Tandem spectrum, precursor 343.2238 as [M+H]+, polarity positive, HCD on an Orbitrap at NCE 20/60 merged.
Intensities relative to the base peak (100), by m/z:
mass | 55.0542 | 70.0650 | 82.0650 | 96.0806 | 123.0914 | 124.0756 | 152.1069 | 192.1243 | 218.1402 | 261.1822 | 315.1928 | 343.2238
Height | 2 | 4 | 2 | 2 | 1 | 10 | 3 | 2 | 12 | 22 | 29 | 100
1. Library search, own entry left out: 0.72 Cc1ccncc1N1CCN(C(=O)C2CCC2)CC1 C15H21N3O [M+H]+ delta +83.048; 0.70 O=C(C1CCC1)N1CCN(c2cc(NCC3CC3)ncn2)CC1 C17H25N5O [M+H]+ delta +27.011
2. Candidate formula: C18H26N6O
3. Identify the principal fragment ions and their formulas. 315.1928 C16H23N6O+, 261.1822 C13H21N6+, 218.1402 C11H16N5+, 124.0756 C7H10NO+, 70.0650 C4H8N+
4. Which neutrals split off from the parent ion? C2H4 (ethylene) to 315.1928
5. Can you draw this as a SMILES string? CCCc1cc(N2CCN(C(=O)C3CCC3)CC2)nc2nnc(C)n12
6. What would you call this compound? 1-CYCLOBUTANECARBONYL-4-{3-METHYL-5-PROPYL-[1,2,4]TRIAZOLO[4,3-A]PYRIMIDIN-7-YL}PIPERAZINE
